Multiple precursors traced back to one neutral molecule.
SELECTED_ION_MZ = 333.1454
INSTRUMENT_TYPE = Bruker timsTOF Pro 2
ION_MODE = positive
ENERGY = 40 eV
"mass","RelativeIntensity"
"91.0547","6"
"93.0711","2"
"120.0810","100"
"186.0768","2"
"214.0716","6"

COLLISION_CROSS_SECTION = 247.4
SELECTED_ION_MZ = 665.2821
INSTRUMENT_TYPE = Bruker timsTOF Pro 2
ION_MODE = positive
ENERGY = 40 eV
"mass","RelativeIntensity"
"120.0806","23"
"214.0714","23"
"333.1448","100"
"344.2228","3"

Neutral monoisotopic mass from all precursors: 332.1381 from 333.1454 as [M+H]+, 332.1374 from 665.2821 as [2M+H]+.
Question: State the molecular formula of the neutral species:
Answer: C17H20N2O5
Question: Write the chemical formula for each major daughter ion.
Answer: from the [M+H]+ precursor, 214.0716 C9H12NO5+, 120.0810 C8H10N+, 91.0547 C7H7+
Question: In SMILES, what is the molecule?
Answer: Cc1ccc(N2CC(C(=O)N3CCOC(C(=O)O)C3)CC2=O)cc1
Question: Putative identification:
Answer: 4-[1-(4-methylphenyl)-5-oxopyrrolidine-3-carbonyl]morpholine-2-carboxylic acid
